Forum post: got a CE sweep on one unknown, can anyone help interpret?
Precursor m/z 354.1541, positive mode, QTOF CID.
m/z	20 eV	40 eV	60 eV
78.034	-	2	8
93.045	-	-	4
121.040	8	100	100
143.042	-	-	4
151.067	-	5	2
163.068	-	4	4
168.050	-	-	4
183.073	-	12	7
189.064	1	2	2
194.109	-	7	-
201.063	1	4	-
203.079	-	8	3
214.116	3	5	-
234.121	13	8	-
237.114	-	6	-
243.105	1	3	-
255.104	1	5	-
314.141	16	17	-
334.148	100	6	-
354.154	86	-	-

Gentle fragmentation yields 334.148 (C16H18F2N5O+) as the main ion, while stronger fragmentation makes 121.040 (C6H5N2O+) the main ion.
1. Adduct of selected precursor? [M+H]+
2. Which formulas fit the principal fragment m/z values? 334.148 C16H18F2N5O+, 314.141 C16H17FN5O+, 234.121 C10H15F3N3+, 183.073 C9H9F2N2+, 121.040 C6H5N2O+
3. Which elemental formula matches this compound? C16H18F3N5O
4. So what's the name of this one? 3-methyl-1-(pyridin-3-yl)-3-{[2-(trifluoromethyl)-5H,6H,7H,8H-imidazo[1,2-a]pyridin-6-yl]methyl}urea
5. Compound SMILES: CN(CC1CCc2nc(C(F)(F)F)cn2C1)C(=O)Nc1cccnc1
